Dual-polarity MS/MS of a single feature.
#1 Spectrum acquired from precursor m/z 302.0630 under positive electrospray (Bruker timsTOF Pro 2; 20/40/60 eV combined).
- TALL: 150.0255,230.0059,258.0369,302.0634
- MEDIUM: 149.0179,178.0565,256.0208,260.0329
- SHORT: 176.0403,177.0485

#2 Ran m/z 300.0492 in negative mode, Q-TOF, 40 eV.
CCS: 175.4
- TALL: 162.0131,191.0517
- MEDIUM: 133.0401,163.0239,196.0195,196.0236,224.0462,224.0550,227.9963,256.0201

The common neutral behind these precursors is 301.0557 from 302.0630 as [M+H]+, 301.0565 from 300.0492 as [M-H]-.
What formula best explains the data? C11H15N3O3S2
What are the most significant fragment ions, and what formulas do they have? from the [M-H]- precursor, 256.0201 C9H10N3O2S2-; 196.0195 C7H6N3O2S-; 162.0131 C7H4N3S-
Predicted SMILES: CCn1c(SCCO)nc2cc(S(N)(=O)=O)ccc21
